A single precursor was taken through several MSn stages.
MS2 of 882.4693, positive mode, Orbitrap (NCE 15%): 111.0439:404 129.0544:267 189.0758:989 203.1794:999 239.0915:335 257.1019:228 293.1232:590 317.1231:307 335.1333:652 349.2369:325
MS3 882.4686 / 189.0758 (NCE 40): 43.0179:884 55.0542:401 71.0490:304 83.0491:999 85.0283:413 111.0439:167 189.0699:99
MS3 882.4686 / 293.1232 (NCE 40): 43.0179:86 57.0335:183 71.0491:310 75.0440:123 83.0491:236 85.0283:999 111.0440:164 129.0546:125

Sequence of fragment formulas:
C41H72NO19+, minus C33H59NO14 gives C8H13O5+
C41H72NO19+, minus C29H51NO11 gives C12H21O8+
Question: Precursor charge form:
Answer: [M+NH4]+
Question: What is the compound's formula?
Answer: C41H68O19
Question: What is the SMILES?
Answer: C=CC(C)(O)CCC=C(C)CCC=C(C)COC1OC(C)C(OC2OC(C)C(OC3OC(C)C(OC4OC(C)C(OC(C)=O)C(O)C4O)C(O)C3O)C(O)C2O)C(O)C1O
